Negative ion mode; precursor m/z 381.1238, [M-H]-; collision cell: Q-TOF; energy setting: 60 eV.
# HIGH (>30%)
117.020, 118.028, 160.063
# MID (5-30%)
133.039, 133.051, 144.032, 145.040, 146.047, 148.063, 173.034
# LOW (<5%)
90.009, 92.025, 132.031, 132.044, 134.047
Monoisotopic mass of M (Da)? 382.1309
Which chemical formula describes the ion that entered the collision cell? C19H18ClN6O-
Can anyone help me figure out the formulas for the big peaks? 160.063 C7H6N5-, 146.047 C6H4N5-, 117.020 C5HN4-
What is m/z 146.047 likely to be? C6H4N5-
Neutral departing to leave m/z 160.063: C12H12ClNO
Characteristic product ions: 134.047 = deprotonated adenine
Which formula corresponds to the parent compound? C19H19ClN6O
Double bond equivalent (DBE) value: 13
Predicted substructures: amide; aniline nitrogen; benzene ring; imidazole; pyrimidine; aryl chloride
Which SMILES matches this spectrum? CN(CC(=O)N1CC=C(c2ccccc2Cl)CC1)c1ncnc2nc[nH]c12
